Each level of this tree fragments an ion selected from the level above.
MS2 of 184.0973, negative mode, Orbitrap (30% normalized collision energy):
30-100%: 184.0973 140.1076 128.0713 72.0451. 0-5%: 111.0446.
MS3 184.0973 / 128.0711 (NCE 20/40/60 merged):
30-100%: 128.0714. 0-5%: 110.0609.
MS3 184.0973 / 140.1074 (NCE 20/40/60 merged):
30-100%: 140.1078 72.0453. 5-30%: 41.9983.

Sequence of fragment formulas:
C9H14NO3-, minus C3H4O gives C6H10NO2-
C9H14NO3-, minus CO2 gives C8H14NO-
What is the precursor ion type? [M-H]-. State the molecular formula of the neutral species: C9H15NO3. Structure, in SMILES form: CCC(=O)NC1CCC(C(=O)O)C1.
